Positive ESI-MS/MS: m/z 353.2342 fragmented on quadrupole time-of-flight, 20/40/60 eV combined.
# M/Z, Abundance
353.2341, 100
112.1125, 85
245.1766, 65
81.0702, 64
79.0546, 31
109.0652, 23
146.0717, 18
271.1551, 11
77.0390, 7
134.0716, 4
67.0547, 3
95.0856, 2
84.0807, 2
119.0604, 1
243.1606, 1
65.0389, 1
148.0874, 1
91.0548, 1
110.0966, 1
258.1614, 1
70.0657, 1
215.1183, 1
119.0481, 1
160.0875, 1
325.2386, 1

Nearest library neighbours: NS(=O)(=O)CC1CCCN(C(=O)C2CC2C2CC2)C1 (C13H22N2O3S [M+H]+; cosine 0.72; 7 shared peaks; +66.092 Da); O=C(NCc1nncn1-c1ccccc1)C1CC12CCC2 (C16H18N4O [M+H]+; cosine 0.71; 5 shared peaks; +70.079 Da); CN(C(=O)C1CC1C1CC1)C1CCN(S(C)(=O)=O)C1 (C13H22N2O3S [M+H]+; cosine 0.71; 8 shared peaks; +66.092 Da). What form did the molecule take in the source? [M+H]+. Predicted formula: C21H28N4O. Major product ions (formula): 271.1551 C15H19N4O+; 245.1766 C14H21N4+; 146.0717 C8H8N3+; 112.1125 C7H14N+; 109.0652 C7H9O+; 81.0702 C6H9+; 79.0546 C6H7+; 77.0390 C6H5+. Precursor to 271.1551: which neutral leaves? C6H10. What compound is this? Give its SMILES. CN(CCC1CCN(C(=O)C2CC2C2CC2)CC1)c1ccc(C#N)nc1.
